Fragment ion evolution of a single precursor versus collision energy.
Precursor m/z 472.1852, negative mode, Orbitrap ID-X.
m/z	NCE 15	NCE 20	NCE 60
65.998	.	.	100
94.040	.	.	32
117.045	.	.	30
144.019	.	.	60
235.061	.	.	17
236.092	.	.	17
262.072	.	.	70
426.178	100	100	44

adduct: [M+HCOO]-
fragments: 426.178 C22H20N9O-, 262.072 C14H8N5O-, 236.092 C13H10N5-, 117.045 C7H5N2-, 94.040 C4H4N3-
formula: C22H21N9O
smiles: O=C(c1cn(-c2cc(Nc3ccccc3)ncn2)cn1)N1CCN(c2ncccn2)CC1
name: N-PHENYL-6-{4-[4-(PYRIMIDIN-2-YL)PIPERAZINE-1-CARBONYL]-1H-IMIDAZOL-1-YL}PYRIMIDIN-4-AMINE
